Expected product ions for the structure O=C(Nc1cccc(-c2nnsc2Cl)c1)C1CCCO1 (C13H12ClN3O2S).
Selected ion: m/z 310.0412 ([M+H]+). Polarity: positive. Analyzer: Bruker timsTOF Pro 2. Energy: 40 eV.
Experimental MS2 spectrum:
[71.050, 77] (C4H7O+) | [81.034, 6] (C5H5O+) | [96.044, 5] (C5H6NO+) | [105.058, 4] (C7H7N+) | [113.106, 31] | [123.002, 17] | [132.004, 17] | [148.023, 16] | [149.030, 100] | [151.022, 12] | [160.021, 4] | [161.031, 7] | [166.973, 82] | [169.052, 5] | [173.085, 5] (C11H11NO+) | [183.999, 29] | [193.983, 10] | [221.980, 9] | [236.031, 7]
